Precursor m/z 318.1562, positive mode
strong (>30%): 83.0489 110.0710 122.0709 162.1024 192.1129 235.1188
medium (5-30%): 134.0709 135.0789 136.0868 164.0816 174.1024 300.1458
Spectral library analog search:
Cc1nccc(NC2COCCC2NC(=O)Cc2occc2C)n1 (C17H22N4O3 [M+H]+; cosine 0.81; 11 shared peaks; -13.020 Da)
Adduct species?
[M+H]+
Monoisotopic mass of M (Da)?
317.1488
Which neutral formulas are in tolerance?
C14H27Cl2F2N (+0.2 ppm), C15H19N5O3 (+0.4 ppm), C11H24FNO8 (+1.0 ppm), C12H20FN5O4 (-3.2 ppm); 17 CHNOPSFCl formulas within 5 ppm
MolecularFormula:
C15H19N5O3
Structural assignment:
Cc1nccc(NC2COCCC2NC(=O)c2cc(C)on2)n1
Instrument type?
Orbitrap ID-X
Collision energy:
NCE 45
